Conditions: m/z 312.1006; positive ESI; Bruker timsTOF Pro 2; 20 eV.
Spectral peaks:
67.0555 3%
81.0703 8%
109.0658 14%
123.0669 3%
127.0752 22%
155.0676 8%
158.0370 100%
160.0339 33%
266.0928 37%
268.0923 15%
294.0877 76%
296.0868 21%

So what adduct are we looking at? [M+H]+. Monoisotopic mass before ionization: 311.0924. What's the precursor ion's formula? C15H19ClNO4+. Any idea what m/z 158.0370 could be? C7H9ClNO+. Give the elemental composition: C15H18ClNO4. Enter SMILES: C1CCCC1(CC(=O)Nc1cc(Cl)ccc1OC)C(=O)O.
